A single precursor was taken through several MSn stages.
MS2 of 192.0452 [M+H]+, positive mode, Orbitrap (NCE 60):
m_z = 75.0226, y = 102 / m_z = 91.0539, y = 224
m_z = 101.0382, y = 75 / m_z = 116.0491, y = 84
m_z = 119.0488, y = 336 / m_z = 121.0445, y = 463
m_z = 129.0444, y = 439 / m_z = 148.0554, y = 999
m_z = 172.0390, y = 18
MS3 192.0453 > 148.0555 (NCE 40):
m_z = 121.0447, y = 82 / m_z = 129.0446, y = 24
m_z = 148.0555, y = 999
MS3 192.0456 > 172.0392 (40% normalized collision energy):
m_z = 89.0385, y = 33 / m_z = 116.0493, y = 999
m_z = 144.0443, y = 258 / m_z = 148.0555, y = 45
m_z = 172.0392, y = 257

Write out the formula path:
C10H7FNO2+ -(CO2)-> C9H7FN+
C10H7FNO2+ -(FH)-> C10H6NO2+
{"formula": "C10H6FNO2", "smiles": "O=C(O)c1c(F)ccc2ccncc12", "name": "7-fluoroisoquinoline-8-carboxylic acid"}
